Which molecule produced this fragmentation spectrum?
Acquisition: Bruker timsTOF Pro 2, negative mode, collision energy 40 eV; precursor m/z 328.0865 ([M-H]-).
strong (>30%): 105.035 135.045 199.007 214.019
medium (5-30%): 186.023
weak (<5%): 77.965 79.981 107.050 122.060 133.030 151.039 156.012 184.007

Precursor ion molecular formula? C14H18NO6S-
Annotate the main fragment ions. 214.019 C8H8NO4S-; 199.007 C8H7O4S-; 186.023 C7H8NO3S-; 135.045 C8H7O2-; 105.035 C7H5O-
Which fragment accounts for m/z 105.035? C7H5O-
Loss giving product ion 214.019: C6H10O2
Formula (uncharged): C14H19NO6S
Equivalents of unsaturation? 6
What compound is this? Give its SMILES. CCC(C)C(NS(=O)(=O)c1cc2c(cc1C)OCO2)C(=O)O
